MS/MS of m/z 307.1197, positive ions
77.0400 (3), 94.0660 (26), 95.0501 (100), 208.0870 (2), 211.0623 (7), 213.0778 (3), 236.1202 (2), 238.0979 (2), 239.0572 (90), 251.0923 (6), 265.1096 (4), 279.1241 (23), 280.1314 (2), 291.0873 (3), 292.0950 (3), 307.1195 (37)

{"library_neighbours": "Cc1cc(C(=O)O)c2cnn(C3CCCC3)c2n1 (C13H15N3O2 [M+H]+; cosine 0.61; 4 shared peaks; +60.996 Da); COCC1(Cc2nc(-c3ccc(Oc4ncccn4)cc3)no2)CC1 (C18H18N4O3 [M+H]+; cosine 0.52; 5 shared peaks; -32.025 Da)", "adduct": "[M+H-CH3OH]+", "formula": "C18H18N4O3", "precursor_ion": "C17H15N4O2+", "smiles": "COC(C)(c1nc(-c2ccc(Oc3ncccn3)cc2)no1)C1CC1", "name": "2-{4-[5-(1-cyclopropyl-1-methoxyethyl)-1,2,4-oxadiazol-3-yl]phenoxy}pyrimidine", "instrument": "Bruker timsTOF Pro 2", "collision_energy": "20 eV"}
